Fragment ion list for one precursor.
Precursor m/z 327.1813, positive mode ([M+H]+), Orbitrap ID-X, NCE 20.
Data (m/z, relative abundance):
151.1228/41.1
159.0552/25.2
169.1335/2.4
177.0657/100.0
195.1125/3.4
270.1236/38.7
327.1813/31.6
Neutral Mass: 326.1743
Precursor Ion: C18H23N4O2+
Formula: C18H22N4O2
Rdbe: 10
Smiles: Cc1cc(C(=O)N2CCCC(C(=O)NC3CC3)C2)c2[nH]ncc2c1
Name: N-cyclopropyl-1-(5-methyl-2H-indazole-7-carbonyl)piperidine-3-carboxamide
